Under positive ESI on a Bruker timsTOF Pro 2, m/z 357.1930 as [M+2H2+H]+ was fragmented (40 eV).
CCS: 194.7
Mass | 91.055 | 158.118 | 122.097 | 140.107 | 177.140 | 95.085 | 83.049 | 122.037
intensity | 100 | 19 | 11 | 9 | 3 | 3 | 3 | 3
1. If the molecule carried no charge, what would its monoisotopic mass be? 352.1535
2. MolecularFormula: C19H20N4O3
3. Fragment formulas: 122.097 C8H12N+, 91.055 C7H7+
4. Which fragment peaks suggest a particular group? 91.055 = benzyl/tropylium
5. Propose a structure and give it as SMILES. CC(C)n1ncc2cc(C(=O)NCC(C(=O)O)c3ccccc3)cnc21
6. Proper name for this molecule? 2-phenyl-3-{[1-(propan-2-yl)-1H-pyrazolo[3,4-b]pyridin-5-yl]formamido}propanoic acid
